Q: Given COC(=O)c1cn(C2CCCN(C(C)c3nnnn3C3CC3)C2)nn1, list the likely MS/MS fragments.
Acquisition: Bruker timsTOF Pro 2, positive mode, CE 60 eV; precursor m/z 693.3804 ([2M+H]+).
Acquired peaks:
mz: 82.0649, int: 4 C5H8N+
mz: 96.0836, int: 4
mz: 108.0771, int: 2
mz: 110.0961, int: 100 C7H12N+
mz: 111.0926, int: 2
mz: 209.1279, int: 10
mz: 220.1575, int: 5 C11H18N5+
mz: 237.1354, int: 70 C11H17N4O2+
